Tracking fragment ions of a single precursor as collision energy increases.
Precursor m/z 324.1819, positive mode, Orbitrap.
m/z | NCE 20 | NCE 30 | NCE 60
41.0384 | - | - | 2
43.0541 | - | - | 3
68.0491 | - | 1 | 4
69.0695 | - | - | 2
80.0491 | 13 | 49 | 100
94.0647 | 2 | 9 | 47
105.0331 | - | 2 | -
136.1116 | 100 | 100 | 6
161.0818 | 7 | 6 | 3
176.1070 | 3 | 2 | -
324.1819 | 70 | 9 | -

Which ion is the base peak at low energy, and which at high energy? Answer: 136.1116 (C9H14N+) and 80.0491 (C5H6N+), respectively.
{"adduct": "[M+H]+", "formula": "C18H21N5O", "smiles": "CC(C)CC(C(=O)Nc1cccc(-c2ncn[nH]2)c1)n1cccc1"}
